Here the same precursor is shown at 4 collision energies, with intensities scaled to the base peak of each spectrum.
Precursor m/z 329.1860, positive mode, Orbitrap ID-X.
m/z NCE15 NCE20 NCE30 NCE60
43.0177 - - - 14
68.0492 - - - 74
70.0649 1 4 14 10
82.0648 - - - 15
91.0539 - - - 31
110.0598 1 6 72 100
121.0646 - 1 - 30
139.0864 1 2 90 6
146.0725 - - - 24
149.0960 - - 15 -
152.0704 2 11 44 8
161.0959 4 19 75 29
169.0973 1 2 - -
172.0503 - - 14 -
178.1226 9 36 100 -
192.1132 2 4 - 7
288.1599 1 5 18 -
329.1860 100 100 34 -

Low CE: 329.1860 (C19H25N2O3+) most intense. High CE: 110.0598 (C6H8NO+) most intense.
{"adduct": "[M+H]+", "fragments": "178.1226 C11H16NO+, 161.0959 C11H13O+, 152.0704 C8H10NO2+, 149.0960 C10H13O+, 146.0725 C10H10O+, 139.0864 C7H11N2O+, 121.0646 C8H9O+, 110.0598 C6H8NO+", "formula": "C19H24N2O3", "smiles": "COc1ccc(C2CCN(C(=O)CCc3c(C)noc3C)C2)cc1", "name": "3-(3,5-dimethyl-1,2-oxazol-4-yl)-1-[3-(4-methoxyphenyl)pyrrolidin-1-yl]propan-1-one"}
